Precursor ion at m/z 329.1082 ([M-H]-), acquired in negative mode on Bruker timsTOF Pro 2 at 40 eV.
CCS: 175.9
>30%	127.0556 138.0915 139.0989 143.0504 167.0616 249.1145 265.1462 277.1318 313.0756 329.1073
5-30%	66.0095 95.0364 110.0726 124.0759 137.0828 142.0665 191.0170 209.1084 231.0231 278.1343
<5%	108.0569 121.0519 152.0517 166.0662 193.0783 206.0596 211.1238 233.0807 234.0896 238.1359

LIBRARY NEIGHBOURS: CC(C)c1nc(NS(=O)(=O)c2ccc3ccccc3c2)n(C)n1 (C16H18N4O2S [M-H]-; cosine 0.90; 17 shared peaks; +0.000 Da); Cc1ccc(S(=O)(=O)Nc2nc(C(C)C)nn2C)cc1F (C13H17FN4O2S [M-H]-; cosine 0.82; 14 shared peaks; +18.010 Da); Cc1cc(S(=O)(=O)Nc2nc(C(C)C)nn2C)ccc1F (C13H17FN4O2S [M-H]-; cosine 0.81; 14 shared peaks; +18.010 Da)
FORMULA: C16H18N4O2S
FRAGMENTS: 313.0756 C15H13N4O2S-, 191.0170 C10H7O2S-, 139.0989 C6H11N4-, 137.0828 C6H9N4-, 127.0556 C10H7-, 110.0726 C5H8N3-, 95.0364 C3H3N4-
SMILES: CC(C)c1nc(NS(=O)(=O)c2cccc3ccccc23)n(C)n1
